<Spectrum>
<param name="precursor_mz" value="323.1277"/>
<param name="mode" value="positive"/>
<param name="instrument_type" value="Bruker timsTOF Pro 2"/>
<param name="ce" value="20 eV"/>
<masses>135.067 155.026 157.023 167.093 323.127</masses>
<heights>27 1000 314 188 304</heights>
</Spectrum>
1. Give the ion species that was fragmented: [M+H]+
2. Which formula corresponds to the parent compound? C15H19ClN4O2
3. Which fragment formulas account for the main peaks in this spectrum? 167.093 C7H11N4O+, 155.026 C8H8ClO+
4. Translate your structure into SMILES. COc1ccc(CN2CC(OC)CC2c2ncn[nH]2)cc1Cl
